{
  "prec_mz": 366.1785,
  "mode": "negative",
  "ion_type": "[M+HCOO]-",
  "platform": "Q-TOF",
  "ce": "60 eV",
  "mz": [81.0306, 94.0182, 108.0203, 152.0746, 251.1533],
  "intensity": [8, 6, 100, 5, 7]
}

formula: C15H23N5O3
fragments: 251.1533 C12H19N4O2-, 108.0203 C4H2N3O-
smiles: CC(=O)N1CCCCC1C(=O)Nc1cnn(CC(=O)N(C)C)c1
